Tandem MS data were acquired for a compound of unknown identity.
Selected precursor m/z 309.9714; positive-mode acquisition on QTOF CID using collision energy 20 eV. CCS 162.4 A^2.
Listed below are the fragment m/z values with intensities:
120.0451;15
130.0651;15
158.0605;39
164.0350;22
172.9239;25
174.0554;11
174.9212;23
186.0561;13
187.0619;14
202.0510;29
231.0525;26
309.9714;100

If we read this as [M+H]+, the neutral should be 309.9714 - 1.0073 = 308.9641 Da.
The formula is C12H8BrNO4 (+1.5 ppm, RDBE 9).
Interpreting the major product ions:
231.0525 C12H9NO4+, loss of a bromine radical (Br)
202.0510 C11H8NO3+, loss of CHBrO
187.0619 C11H9NO2+, loss of CBrO2
172.9239 C5H2BrO2+, loss of C7H7NO2
164.0350 C8H6NO3+, loss of C4H3BrO
158.0605 C10H8NO+, loss of C2HBrO3
120.0451 C7H6NO+, loss of C5H3BrO3
Bond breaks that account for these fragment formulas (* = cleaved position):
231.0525 *c1cc(C(=O)Nc2ccc(C(=O)O)cc2)co1
187.0619 *c1ccc(NC(=O)c2coc(*)c2)cc1
172.9239 *C(=O)c1coc(Br)c1
164.0350 *C(=O)Nc1ccc(C(=O)O)cc1
Top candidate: 4-(5-bromofuran-3-amido)benzoic acid, C12H8BrNO4, SMILES O=C(O)c1ccc(NC(=O)c2coc(Br)c2)cc1
